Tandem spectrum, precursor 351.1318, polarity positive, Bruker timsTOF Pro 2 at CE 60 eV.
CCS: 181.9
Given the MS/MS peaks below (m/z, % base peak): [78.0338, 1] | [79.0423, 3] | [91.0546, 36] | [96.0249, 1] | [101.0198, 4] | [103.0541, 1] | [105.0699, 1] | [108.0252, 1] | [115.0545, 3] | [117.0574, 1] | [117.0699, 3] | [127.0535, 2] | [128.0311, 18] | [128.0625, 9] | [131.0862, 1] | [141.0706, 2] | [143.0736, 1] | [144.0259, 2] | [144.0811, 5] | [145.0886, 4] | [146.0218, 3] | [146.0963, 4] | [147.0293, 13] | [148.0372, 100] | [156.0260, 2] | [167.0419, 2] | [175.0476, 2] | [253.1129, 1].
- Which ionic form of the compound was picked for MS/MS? [M+H]+
- Mass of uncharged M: 350.1242
- formula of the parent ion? C18H18F3N2O2+
- Annotate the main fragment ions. 148.0372 C6H5F3N+; 147.0293 C6H4F3N+; 146.0963 C10H12N+; 145.0886 C10H11N+; 144.0811 C10H10N+; 128.0625 C10H8+; 128.0311 C6H4F2N+; 91.0546 C7H7+
- Lost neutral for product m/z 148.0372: C12H13NO2
- Formula: C18H17F3N2O2
- What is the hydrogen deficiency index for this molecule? 10
- Library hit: {3-phenyl-1-[3-(trifluoromethyl)pyridine-4-carbonyl]pyrrolidin-3-yl}methanol
- Structure, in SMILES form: O=C(c1ccncc1C(F)(F)F)N1CCC(CO)(c2ccccc2)C1
